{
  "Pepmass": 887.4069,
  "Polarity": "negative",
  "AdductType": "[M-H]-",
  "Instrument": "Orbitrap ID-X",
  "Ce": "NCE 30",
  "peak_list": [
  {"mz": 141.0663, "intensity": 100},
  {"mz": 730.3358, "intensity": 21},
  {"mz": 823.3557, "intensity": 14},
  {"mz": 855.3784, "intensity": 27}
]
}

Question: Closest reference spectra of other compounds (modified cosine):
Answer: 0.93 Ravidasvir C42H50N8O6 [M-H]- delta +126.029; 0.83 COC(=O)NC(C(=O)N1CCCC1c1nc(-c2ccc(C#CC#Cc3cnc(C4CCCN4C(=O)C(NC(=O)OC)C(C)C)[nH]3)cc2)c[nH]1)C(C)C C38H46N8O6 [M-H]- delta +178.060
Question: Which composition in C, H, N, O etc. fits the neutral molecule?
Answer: C49H54F2N8O6
Question: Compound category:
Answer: Benzenoids / Fluorenes
Question: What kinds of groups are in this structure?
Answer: amide, methoxy, carbamate, benzene ring, piperidine, pyrrolidine, imidazole
Question: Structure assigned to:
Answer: Ledipasvir
Question: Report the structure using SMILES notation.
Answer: COC(=O)NC(C(=O)N1CC2(CC2)CC1c1ncc(-c2ccc3c(c2)C(F)(F)c2cc(-c4ccc5nc(C6C7CCC(C7)N6C(=O)C(NC(=O)OC)C(C)C)[nH]c5c4)ccc2-3)[nH]1)C(C)C
